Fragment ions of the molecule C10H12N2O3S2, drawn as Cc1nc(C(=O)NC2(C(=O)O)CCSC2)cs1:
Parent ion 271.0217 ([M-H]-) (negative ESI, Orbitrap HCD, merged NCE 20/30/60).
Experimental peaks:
181.044 999
98.007 447
56.980 319
138.038 229
227.031 69
271.021 65
41.998 43
140.017 23
